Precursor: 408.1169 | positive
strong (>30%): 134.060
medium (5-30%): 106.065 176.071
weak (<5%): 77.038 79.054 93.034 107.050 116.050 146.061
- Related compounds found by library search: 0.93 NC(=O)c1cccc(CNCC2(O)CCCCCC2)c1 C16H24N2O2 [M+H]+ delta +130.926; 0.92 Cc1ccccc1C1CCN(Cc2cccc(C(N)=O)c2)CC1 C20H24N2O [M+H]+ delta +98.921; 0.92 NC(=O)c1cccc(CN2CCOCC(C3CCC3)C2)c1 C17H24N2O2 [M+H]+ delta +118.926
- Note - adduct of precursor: [M+H]+
- Formulas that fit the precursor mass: C19H16F3N3O4 (+0.8 ppm), C16H24Cl2FN5S (-4.2 ppm), C16H16F2N7O2P (+6.2 ppm), C11H17F4N5O7 (+7.9 ppm), C18H18FN3O7 (-8.0 ppm); 176 CHNOPSFCl formulas within 10 ppm
- Based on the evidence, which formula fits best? C19H16F3N3O4
- SMILES: CC(=O)N1CC(C(=O)NCC(=O)Nc2ccc(F)c(F)c2F)Oc2ccccc21
- Which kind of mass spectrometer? Bruker timsTOF Pro 2
- Which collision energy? 60 eV
- Collision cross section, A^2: 182.9
